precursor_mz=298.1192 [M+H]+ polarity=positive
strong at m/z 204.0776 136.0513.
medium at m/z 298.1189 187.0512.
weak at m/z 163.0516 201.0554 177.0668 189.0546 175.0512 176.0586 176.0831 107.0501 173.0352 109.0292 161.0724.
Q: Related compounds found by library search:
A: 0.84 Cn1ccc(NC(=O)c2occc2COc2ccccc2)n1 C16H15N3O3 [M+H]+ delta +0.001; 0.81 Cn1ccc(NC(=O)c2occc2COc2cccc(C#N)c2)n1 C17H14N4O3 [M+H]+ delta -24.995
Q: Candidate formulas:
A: C9H21ClN5O2P (-0.7 ppm), C16H15N3O3 (+2.0 ppm), C9H20FN5OS2 (+8.7 ppm); 32 CHNOPSFCl formulas within 10 ppm
Q: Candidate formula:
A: C16H15N3O3
Q: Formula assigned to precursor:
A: C16H16N3O3+
Q: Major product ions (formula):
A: 204.0776 C10H10N3O2+; 201.0554 C12H9O3+; 187.0512 C10H7N2O2+
Q: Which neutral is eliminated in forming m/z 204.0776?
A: C6H6O
Q: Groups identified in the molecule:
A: amide, benzene ring, furan, pyrazole
Q: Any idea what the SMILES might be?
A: c1ccccc1OCc1ccoc1C(=O)Nc1cnn(C)c1
Q: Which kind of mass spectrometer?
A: Bruker timsTOF Pro 2
Q: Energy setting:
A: 20 eV
Q: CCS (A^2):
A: 173.1
